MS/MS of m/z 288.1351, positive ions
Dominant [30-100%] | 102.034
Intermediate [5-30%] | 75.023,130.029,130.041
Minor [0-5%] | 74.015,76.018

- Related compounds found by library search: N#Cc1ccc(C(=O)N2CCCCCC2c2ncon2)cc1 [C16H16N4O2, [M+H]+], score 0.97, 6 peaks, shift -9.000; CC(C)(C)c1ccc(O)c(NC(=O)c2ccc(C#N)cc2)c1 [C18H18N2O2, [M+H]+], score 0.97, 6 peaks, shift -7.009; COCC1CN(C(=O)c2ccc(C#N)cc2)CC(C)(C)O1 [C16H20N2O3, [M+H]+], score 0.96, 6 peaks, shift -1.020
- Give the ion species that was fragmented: [M+H]+
- Candidate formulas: C7H19ClFN7O2 (+1.9 ppm), C15H17N3O3 (+2.9 ppm), C9H19F2N3O5 (-5.1 ppm); 28 CHNOPSFCl formulas within 10 ppm
- Elemental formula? C15H17N3O3
- Assigned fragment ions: 130.029 C8H4NO+, 102.034 C7H4N+, 75.023 C6H3+, 74.015 C6H2+
- List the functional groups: amide; nitrile; carbamate; benzene ring; piperazine
- Proposed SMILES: C1CN(C(=O)OCC)CCN1C(=O)c1cccc(C#N)c1
- Which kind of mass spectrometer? Bruker timsTOF Pro 2
- Collision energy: 60 eV
- Collision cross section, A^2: 175.3
